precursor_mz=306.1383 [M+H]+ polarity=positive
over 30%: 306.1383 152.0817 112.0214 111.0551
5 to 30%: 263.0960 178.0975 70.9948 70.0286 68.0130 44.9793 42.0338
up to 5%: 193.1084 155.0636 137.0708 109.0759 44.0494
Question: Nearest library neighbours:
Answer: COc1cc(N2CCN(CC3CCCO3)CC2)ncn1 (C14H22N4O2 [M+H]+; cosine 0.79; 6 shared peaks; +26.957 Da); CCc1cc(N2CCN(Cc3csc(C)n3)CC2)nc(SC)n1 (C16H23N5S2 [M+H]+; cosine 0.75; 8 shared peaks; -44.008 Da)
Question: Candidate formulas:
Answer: C14H19N5OS (0.0 ppm), C15H25Cl2NO (-1.0 ppm), C10H22ClF2N3O3 (-2.5 ppm), C11H20FN5O2S (-3.8 ppm), C9H14F3N9 (-4.6 ppm); 14 CHNOPSFCl formulas within 5 ppm
Question: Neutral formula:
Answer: C14H19N5OS
Question: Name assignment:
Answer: 4-methoxy-6-{4-[(2-methyl-1,3-thiazol-4-yl)methyl]piperazin-1-yl}pyrimidine
Question: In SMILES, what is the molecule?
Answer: c1sc(C)nc1CN1CCN(c2cc(OC)ncn2)CC1
Question: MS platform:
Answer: Orbitrap ID-X, MSn scans merged into one pseudo-MS2
Question: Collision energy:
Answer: stepped or merged NCE 20/30/40/60
